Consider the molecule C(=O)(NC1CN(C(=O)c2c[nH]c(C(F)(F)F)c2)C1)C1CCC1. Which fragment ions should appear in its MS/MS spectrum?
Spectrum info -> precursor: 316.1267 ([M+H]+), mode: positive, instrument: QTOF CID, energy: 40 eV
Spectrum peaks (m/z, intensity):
# mz | intensity | Annotation
114.0157 | 3 | 
128.0714 | 5 | 
136.0373 | 6 | C5H5F3N+
142.0108 | 28 | 
155.1192 | 4 | C8H15N2O+
156.1029 | 4 | 
162.0171 | 100 | C6H3F3NO+
179.0437 | 3 | C6H6F3N2O+
235.0702 | 3 | 
Collision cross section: 173.2
